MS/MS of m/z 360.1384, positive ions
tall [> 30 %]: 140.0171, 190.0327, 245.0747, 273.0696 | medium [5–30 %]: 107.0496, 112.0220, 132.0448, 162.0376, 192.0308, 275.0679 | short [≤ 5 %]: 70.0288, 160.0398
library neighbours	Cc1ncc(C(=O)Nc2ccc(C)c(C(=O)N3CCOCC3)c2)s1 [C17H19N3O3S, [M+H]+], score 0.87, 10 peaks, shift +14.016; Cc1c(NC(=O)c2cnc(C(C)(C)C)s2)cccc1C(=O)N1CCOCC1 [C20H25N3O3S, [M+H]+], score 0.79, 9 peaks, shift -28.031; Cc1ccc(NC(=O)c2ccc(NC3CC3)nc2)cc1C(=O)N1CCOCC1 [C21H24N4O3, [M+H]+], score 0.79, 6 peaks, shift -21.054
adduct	[M+H]+
candidate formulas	C10H23ClFN7O2S (+1.3 ppm), C18H21N3O3S (+2.1 ppm), C14H17N9OS (+9.6 ppm); 79 CHNOPSFCl formulas within 10 ppm
formula	C18H21N3O3S
smiles	C(=O)(c1cc(NC(=O)c2cnc(CC)s2)ccc1C)N1CCOCC1
instrument	Bruker timsTOF Pro 2
collision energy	40 eV
ccs	188.8
